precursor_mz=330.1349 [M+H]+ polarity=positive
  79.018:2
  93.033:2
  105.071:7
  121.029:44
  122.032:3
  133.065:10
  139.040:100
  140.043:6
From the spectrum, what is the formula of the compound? C18H19NO5. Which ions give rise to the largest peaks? 139.040 C7H7O3+; 133.065 C9H9O+; 121.029 C7H5O2+. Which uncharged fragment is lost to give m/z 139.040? C11H13NO2. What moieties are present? carboxylic acid, amide, benzene ring, furan. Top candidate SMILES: Cc1oc(CN(C)C(=O)C2COc3ccccc3C2)cc1C(=O)O. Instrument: Bruker timsTOF Pro 2. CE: 40 eV. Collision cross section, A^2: 178.0.
